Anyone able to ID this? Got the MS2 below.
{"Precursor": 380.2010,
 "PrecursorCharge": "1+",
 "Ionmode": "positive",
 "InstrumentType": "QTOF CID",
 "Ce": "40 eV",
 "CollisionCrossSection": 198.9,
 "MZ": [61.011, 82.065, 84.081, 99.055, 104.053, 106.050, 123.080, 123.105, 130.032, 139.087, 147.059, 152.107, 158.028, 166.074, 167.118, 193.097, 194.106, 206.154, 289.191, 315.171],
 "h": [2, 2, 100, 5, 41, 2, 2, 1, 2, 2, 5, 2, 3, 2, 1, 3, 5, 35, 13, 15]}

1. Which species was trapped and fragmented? [M+H]+
2. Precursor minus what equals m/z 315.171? CH7NS
3. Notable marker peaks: 84.081 = tetrahydropyridinium (piperidine type)
4. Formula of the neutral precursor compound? C19H29N3O3S
5. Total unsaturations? 7
6. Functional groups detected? amide, urea, thioether, benzene ring, piperidine
7. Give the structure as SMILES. CSCCC(NC(N)=O)C(=O)N1CCC(Oc2cc(C)ccc2C)CC1
8. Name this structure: {1-[4-(2,5-dimethylphenoxy)piperidin-1-yl]-4-(methylsulfanyl)-1-oxobutan-2-yl}urea
